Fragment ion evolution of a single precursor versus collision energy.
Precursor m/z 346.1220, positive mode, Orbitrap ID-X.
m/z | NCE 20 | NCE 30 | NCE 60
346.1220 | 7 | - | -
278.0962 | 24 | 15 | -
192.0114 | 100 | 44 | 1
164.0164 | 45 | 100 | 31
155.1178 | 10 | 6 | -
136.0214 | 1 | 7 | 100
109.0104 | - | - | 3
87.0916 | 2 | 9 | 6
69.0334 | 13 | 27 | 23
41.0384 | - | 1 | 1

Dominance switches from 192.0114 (C9H6NO2S+) to 136.0214 (C7H6NS+) across the collision energy range.
1. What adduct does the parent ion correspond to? [M+H]+
2. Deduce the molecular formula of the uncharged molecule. C17H19N3O3S
3. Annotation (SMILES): O=C(Cn1c(=O)sc2ccccc21)N1CCN(C(=O)C2CC2)CC1
